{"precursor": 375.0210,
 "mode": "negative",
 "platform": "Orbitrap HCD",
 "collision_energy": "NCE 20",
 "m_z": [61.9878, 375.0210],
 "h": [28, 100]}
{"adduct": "[M-H]-", "neutral_mass": "376.0294", "formula": "C17H11Cl2FN4O", "precursor_ion": "C17H10Cl2FN4O-", "rdbe": "13"}
